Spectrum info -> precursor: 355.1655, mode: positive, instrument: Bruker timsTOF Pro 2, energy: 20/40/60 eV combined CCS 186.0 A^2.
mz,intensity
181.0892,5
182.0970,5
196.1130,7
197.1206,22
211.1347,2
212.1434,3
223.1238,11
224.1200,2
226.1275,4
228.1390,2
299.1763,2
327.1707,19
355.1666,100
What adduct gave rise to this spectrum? [M+H]+. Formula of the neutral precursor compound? C20H22N2O4. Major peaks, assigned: 327.1707 C19H23N2O3+, 223.1238 C15H15N2+, 197.1206 C14H15N+, 196.1130 C14H14N+, 182.0970 C13H12N+, 181.0892 C13H11N+. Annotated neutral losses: CO (carbon monoxide) to 327.1707. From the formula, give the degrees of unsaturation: 11. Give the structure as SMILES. Cc1cc(C)c2nc(C3CC3)cc(C(=O)N3CCOC(C(=O)O)C3)c2c1. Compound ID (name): 4-(2-cyclopropyl-6,8-dimethylquinoline-4-carbonyl)morpholine-2-carboxylic acid.
